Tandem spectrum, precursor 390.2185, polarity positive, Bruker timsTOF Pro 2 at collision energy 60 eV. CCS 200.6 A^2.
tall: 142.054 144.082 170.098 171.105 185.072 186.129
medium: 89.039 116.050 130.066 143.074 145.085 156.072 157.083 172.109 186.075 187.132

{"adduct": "[M+H]+", "formula": "C24H27N3O2", "groups": "amide, benzene ring", "smiles": "c1ccc(C(C)C)c(NC(=O)c2nn(-c3ccccc3)c(C)cc2=O)c1C(C)C"}
